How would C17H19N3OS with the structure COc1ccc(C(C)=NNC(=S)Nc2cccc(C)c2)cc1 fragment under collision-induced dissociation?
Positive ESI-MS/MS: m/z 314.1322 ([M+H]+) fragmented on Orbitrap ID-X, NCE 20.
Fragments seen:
strong (>30%): 148.076 [C9H10NO+] 207.059 [C10H11N2OS+]
medium (5-30%): 108.081 [C7H10N+] 149.084 [C9H11NO+] 150.091 [C9H12NO+] 314.133 [C17H20N3OS+]
weak (<5%): 165.102 [C9H13N2O+]
